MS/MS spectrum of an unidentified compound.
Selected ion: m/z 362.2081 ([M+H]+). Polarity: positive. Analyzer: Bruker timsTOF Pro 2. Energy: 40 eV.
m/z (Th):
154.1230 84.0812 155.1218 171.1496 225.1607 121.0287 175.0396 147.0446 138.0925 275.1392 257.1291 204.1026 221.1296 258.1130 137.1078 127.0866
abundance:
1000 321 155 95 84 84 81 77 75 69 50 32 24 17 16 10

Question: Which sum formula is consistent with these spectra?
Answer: C19H27N3O4
Question: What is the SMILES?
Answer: CCCC(=O)NC1CCCN(C(=O)CCOc2ccccc2C(N)=O)C1
